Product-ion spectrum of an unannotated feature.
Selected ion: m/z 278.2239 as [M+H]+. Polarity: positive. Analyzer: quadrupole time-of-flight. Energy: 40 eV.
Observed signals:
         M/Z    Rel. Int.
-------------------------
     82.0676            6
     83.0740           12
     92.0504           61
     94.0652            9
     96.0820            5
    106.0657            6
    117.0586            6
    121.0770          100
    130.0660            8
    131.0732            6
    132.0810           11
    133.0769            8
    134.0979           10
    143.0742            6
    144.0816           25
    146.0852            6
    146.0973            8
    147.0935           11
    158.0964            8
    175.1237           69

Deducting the [M+H]+ adduct from the precursor gives 278.2239 - 1.0073 = 277.2166 Da.
Note: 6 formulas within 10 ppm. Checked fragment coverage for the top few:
C13H28FN3O2 +0.2 ppm, 9%
C14H32NO2P -1.6 ppm, 8%
C16H27N3O +4.4 ppm, 86%
C9H24FN9 +9.9 ppm, 38%
Fragment-based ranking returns C16H27N3O; error = +4.4 ppm, RDBE = 5.
My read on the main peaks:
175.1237 C11H15N2+, loss of C5H13NO
147.0935 C9H11N2+, loss of C7H17NO
144.0816 C10H10N+, loss of C6H18N2O
132.0810 C9H10N+, loss of C7H18N2O
121.0770 C7H9N2+, loss of C9H19NO
92.0504 C6H6N+, loss of C10H22N2O
83.0740 C5H9N+, loss of C11H19N2O
Answer: 2-methyl-1-({1-[(pyridin-2-yl)methyl]piperidin-4-yl}amino)butan-2-ol; C16H27N3O; CCC(C)(O)CNC1CCN(Cc2ccccn2)CC1
A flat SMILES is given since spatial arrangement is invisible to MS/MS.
